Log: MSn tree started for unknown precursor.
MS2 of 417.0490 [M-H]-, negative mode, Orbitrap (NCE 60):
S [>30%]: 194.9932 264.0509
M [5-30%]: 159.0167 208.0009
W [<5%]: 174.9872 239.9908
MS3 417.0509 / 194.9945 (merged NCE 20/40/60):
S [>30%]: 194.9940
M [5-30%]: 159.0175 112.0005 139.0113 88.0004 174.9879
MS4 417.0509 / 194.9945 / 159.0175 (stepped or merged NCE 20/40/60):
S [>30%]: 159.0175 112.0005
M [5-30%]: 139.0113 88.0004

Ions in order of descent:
C17H14Cl2F3N4O-, minus C11H11ClN2O gives C6H3ClF3N2-, minus ClH gives C6H2F3N2-
formula	C17H15Cl2F3N4O
name	4-[3-CHLORO-5-(TRIFLUOROMETHYL)PYRIDIN-2-YL]-N-(3-CHLOROPHENYL)PIPERAZINE-1-CARBOXAMIDE
smiles	O=C(Nc1cccc(Cl)c1)N1CCN(c2ncc(C(F)(F)F)cc2Cl)CC1
